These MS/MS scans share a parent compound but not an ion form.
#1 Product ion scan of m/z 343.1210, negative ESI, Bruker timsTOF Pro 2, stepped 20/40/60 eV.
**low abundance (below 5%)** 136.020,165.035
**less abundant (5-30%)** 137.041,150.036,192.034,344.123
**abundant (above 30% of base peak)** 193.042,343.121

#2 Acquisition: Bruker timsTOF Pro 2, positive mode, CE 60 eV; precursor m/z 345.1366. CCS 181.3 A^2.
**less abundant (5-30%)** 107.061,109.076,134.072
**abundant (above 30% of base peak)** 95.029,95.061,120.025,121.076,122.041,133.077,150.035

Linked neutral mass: 344.1283 from 343.1210 as [M-H]-; 344.1293 from 345.1366 as [M+H]+
Formula: C17H17FN4O3
Fragments: from the [M+H]+ precursor, 150.035 C8H5FNO+; 122.041 C7H5FN+; 121.076 C7H9N2+; 120.025 C7H3FN+; 95.061 C5H7N2+
Smiles: Cn1nccc1C1OCCC1NC(=O)Cc1noc2ccc(F)cc12
